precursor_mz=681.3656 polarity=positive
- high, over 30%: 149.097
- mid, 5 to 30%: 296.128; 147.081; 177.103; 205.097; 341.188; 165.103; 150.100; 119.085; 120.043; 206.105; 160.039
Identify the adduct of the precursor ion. [2M+H]+. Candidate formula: C20H24N2O3. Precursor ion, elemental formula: C40H49N4O6+. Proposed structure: c1cc(NC(=O)COc2cc(C)ccc2CC)cc(C(=O)NCC)c1. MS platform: Bruker timsTOF Pro 2. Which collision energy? 60 eV. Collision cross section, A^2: 263.4.
